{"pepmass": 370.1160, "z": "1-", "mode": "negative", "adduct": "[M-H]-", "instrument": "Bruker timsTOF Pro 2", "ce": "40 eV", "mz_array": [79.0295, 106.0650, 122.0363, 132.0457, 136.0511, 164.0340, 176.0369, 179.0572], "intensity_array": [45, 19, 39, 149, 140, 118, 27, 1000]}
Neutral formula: C17H17N5O5
What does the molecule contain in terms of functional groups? carboxylic acid; amide; benzene ring; imidazole; pyrimidine
Structure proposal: Cc1cc(NC(=O)Cn2cnc3c2c(=O)n(C)c(=O)n3C)ccc1C(=O)O
